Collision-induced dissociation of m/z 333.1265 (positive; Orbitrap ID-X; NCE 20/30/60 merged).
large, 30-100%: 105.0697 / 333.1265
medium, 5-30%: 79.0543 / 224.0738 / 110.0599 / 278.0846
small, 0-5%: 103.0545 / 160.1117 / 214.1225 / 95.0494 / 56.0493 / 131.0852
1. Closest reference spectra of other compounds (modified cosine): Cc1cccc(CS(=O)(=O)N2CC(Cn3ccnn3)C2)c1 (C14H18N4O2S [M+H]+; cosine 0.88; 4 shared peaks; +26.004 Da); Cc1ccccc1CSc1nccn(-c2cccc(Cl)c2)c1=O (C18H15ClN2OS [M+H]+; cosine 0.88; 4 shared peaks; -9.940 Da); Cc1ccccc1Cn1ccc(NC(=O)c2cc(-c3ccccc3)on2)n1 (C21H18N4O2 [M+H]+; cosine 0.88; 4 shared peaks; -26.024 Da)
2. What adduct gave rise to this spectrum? [M+H]+
3. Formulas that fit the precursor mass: C17H20N2O3S (-0.7 ppm), C17H17F5O (-2.2 ppm), C13H23ClF2O5 (-3.0 ppm), C10H17FN8O2S (+3.9 ppm); 37 CHNOPSFCl formulas within 5 ppm
4. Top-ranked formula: C17H20N2O3S
5. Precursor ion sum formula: C17H21N2O3S+
6. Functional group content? sulfonamide, benzene ring, pyridine
7. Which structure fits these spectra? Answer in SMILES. C(Cc1ccccc1)S(=O)(=O)N1CC(Oc2ccnc(C)c2)C1
